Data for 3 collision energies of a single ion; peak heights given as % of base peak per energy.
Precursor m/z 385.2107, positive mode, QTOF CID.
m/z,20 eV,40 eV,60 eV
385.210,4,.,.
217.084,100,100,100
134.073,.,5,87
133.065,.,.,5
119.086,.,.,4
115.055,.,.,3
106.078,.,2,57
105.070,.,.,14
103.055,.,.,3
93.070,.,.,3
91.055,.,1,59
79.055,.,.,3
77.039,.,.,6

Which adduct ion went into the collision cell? [M+H]+
For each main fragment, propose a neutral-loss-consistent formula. 217.084 C11H12F3O+; 106.078 C8H10+; 105.070 C8H9+; 91.055 C7H7+
What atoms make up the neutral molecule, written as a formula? C20H27F3N2O2
What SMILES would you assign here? Cc1cc(CN(C)C(=O)C2(N)CC3(CCC3)C2)cc(C)c1OCC(F)(F)F
